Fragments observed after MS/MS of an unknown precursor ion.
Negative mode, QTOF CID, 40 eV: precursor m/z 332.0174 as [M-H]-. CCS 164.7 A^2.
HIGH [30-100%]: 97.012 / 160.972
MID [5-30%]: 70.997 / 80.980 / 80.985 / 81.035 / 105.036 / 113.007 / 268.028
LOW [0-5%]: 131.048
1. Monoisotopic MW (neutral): 333.0253
2. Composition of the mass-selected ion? C11H11FN3O4S2-
3. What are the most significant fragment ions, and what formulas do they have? 113.007 C5H5OS-, 97.012 C5H5S-, 80.980 C4HS-
4. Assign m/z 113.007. C5H5OS-
5. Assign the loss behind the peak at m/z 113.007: C6H6FN3O3S
6. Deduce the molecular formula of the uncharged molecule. C11H12FN3O4S2
7. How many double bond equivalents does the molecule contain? 7
8. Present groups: carboxylic acid, sulfonamide, thiophene, pyrazole
9. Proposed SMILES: n1(CCF)cc(NS(=O)(=O)c2cc(C)c(C(=O)O)s2)cn1
